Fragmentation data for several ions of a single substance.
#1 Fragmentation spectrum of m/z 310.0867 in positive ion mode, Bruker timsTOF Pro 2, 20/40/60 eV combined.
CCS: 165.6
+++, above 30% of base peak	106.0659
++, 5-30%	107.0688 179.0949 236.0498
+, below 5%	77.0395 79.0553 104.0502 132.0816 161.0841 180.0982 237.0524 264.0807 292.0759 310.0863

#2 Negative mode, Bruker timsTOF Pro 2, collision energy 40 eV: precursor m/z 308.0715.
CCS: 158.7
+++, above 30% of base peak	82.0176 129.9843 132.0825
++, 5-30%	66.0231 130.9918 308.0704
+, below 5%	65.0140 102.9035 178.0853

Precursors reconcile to 309.0794 from 310.0867 as [M+H]+; 309.0788 from 308.0715 as [M-H]-.
Proposed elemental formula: C13H15N3O4S. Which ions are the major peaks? from the [M+H]+ precursor, 292.0759 C13H14N3O3S+; 236.0498 C10H10N3O2S+; 179.0949 C10H13NO2+; 106.0659 C7H8N+; 77.0395 C6H5+. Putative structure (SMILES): CC(Cc1ccc(NS(=O)(=O)c2c[nH]cn2)cc1)C(=O)O.
